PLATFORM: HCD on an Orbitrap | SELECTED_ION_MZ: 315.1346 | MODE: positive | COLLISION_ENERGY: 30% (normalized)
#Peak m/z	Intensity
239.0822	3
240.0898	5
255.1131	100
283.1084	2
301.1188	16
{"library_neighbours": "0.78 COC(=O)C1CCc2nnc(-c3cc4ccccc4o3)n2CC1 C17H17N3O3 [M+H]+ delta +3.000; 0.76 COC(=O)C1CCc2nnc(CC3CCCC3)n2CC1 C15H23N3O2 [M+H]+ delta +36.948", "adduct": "[M+H]+", "candidate_formulas": "C10H18N8O2S (-0.1 ppm), C14H19FN2O5 (-1.5 ppm), C17H18N2O4 (+2.1 ppm), C13H25F2O2PS (-2.5 ppm), C12H19ClN6O2 (+4.8 ppm); 22 CHNOPSFCl formulas within 5 ppm", "formula": "C17H18N2O4", "fragments": "301.1188 C16H17N2O4+, 255.1131 C15H15N2O2+, 240.0898 C14H12N2O2+", "name": "DMCM", "smiles": "CCc1c(C(=O)OC)ncc2[nH]c3cc(OC)c(OC)cc3c12"}
